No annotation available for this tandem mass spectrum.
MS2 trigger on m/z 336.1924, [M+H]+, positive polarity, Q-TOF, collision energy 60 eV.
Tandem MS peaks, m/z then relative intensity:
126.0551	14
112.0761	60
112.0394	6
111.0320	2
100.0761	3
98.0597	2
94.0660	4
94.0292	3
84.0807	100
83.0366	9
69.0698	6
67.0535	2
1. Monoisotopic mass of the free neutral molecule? 335.1845
2. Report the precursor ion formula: C17H26N3O4+
3. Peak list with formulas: 126.0551 C6H8NO2+; 112.0761 C6H10NO+; 84.0807 C5H10N+
4. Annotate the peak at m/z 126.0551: C6H8NO2+
5. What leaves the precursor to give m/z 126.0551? C11H18N2O2
6. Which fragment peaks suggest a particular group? 84.0807 = tetrahydropyridinium (piperidine type)
7. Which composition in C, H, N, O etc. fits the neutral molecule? C17H25N3O4
8. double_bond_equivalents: 7
9. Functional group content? amide, methoxy, piperidine
10. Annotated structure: COc1cc(CCC(=O)N2CCCC(C(=O)NCC3CC3)C2)on1
